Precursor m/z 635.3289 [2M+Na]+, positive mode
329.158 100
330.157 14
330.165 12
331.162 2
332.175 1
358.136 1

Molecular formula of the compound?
C15H22N4O3
Instrument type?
Bruker timsTOF Pro 2
Which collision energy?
20 eV
CCS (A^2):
245.4
